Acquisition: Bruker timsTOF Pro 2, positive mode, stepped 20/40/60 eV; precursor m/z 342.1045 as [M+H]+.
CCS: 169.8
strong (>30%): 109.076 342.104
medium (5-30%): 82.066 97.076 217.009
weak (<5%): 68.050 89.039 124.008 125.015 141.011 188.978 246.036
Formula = C15H20ClN3O2S
Groups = secondary amine; benzene ring; pyrazole; aryl chloride
Smiles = c1c(Cl)cc(S(=O)(=O)CC)cc1CNCc1c(C)n[nH]c1C
Name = {[3-chloro-5-(ethanesulfonyl)phenyl]methyl}[(3,5-dimethyl-1H-pyrazol-4-yl)methyl]amine
